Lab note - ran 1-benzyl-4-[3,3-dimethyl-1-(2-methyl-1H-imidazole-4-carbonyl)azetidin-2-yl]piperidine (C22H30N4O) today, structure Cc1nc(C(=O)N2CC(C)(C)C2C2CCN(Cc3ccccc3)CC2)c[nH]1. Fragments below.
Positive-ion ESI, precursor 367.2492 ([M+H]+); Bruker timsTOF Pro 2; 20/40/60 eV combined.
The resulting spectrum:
81.0450 2 C4H5N2+
91.0550 31 C7H7+
109.0401 60 C5H5N2O+
138.0670 14 C6H8N3O+
230.1914 20 C16H24N+
242.1909 4 C17H24N+
248.1761 6 C14H22N3O+
259.2175 2 C17H27N2+
367.2508 100 C22H31N4O+
